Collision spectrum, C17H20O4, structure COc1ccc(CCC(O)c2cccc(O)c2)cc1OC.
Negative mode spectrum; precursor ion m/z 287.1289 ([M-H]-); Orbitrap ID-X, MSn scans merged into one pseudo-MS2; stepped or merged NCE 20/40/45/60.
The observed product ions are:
STRONG (> 30 %): 121.0294 287.1288 135.0450. MEDIUM (5–30 %): 272.1051 93.0345 134.0370 149.0602 92.0268 107.0503. WEAK (≤ 5 %): 65.0396.
